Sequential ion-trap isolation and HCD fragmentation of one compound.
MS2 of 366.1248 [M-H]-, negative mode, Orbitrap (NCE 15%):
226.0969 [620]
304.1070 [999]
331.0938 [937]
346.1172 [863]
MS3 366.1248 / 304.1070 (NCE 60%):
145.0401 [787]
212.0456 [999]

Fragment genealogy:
C20H17FN3O3-, minus C2H3FO gives C18H14N3O2-
FORMULA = C20H18FN3O3
SMILES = c1ccccc1CC(NC(=O)c1ccccc1F)C(=O)Nc1cc(C)on1
